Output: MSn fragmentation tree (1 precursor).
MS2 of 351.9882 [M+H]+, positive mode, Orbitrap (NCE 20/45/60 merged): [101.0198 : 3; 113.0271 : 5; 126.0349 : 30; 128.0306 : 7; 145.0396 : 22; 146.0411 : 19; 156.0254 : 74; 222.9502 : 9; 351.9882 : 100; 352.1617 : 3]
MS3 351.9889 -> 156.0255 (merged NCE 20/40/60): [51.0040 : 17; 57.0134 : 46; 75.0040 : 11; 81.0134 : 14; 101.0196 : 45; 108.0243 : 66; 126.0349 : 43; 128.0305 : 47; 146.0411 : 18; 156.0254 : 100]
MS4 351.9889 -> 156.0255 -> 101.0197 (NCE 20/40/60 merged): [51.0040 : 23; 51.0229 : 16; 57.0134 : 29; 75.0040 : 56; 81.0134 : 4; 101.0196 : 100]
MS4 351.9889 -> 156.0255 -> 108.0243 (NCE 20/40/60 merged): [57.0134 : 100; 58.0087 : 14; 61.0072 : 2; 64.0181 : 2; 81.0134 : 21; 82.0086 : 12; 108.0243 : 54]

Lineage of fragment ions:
C14H9BrF2N3O+ -(C7H5BrN2)-> C7H4F2NO+ -(C2HNO)-> C5H3F2+
C14H9BrF2N3O+ -(C7H5BrN2)-> C7H4F2NO+ -(CHFO)-> C6H3FN+
Q: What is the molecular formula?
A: C14H8BrF2N3O
Q: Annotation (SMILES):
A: Nc1ccc(F)c(C(=O)c2c[nH]c3ncc(Br)cc23)c1F
